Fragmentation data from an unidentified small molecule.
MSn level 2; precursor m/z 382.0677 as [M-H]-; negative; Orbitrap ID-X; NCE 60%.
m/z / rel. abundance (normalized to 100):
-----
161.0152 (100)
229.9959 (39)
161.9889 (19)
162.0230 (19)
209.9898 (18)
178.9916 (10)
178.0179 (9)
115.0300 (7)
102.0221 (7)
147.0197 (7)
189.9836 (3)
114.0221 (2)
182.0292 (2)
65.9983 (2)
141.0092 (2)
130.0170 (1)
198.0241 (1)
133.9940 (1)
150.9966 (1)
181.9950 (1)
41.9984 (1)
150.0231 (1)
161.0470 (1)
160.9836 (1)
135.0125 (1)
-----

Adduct [M-H]- -> M = 382.0677 + 1.0073 = 383.0750 Da
Accurate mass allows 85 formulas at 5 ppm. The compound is C16H15F2N3O4S (-0.4 ppm, 10 rings plus double bonds).
The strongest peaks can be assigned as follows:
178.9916 C7H3N2O2S-, loss of C9H11F2NO2
161.9889 C7H2N2OS-, loss of C9H12F2NO3
161.0152 C8H2FN2O-, loss of C8H12FNO3S
115.0300 C7H3N2-, loss of C9H11F2NO4S
102.0221 C6H2N2-, loss of C10H12F2NO4S
Identification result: pantoprazole (C16H15F2N3O4S) with SMILES COc1ccnc(C[S+]([O-])c2nc3ccc(OC(F)F)cc3[nH]2)c1OC.
